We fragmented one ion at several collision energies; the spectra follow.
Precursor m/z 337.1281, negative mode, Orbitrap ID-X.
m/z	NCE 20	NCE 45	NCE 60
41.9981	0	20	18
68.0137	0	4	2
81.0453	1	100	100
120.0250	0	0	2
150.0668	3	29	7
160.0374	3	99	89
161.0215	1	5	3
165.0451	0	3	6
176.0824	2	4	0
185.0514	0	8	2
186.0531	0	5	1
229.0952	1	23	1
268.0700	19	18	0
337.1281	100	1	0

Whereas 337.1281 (C16H16F3N4O-) is the most intense fragment under gentle conditions, 81.0453 (C4H5N2-) prevails under harsh ones.
- So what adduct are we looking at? [M-H]-
- Formula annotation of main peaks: 229.0952 C11H12F3N2-; 160.0374 C7H5F3N-; 150.0668 C7H8N3O-; 81.0453 C4H5N2-; 41.9981 CNO-
- Predicted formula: C16H17F3N4O
- SMILES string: N1(C(=O)c2cnc(C)[nH]2)CCN(c2cccc(C(F)(F)F)c2)CC1
